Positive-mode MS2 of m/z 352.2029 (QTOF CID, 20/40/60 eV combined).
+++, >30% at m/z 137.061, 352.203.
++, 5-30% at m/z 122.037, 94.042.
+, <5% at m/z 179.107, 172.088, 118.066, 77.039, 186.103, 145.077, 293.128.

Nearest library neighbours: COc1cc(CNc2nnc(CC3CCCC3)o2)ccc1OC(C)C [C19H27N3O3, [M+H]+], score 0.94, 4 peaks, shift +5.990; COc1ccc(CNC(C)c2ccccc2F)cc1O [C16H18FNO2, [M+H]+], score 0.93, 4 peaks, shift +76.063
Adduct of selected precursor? [M+H]+
Neutral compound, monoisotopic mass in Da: 351.1947
Which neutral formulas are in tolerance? C21H25N3O2 (+2.7 ppm), C10H25N9O5 (-6.4 ppm), C14H22FN9O (+7.1 ppm), C16H23F2N7 (-7.6 ppm); 31 CHNOPSFCl formulas within 10 ppm
Identify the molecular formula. C21H25N3O2
Key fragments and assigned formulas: 179.107 C11H15O2+; 137.061 C8H9O2+
Fragment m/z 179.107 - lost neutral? C10H11N3
Moieties: methoxy, benzene ring, pyrazole
Propose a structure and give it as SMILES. COc1cc(CNc2cnn(-c3ccccc3)c2C)ccc1OC(C)C
